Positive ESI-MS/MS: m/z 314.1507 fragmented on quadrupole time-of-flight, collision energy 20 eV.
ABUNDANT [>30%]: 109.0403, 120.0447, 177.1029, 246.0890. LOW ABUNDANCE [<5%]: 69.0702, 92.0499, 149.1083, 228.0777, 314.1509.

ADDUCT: [M+H]+
PRECURSOR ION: C17H20N3O3+
FRAGMENTS: 246.0890 C12H12N3O3+; 228.0777 C12H10N3O2+; 177.1029 C10H13N2O+; 120.0447 C7H6NO+; 109.0403 C5H5N2O+
FORMULA: C17H19N3O3
RDBE: 10
GROUPS: carboxylic acid, amide, benzene ring, pyrazole
SMILES: Cc1cc(C(=O)Nc2cccc(C(=O)O)c2)nn1C(C)C1CC1
NAME: 3-[1-(1-cyclopropylethyl)-5-methyl-1H-pyrazole-3-amido]benzoic acid
